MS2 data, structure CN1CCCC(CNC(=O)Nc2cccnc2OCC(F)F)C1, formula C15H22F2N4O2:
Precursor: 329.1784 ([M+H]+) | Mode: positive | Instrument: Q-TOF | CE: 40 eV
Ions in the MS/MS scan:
[
84.0814   4
98.0968   5
110.0482   15
110.0968   21
112.1124   95
129.1391   32
136.0273   8
137.0350   6
155.1182   100
175.0681   11
181.0415   6
201.0476   36
]
Ion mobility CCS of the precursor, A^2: 170.2
